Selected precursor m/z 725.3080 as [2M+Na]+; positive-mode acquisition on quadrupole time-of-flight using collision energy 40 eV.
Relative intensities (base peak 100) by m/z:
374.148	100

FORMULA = C20H21N3O3
FRAGMENTS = 374.148 C20H21N3NaO3+
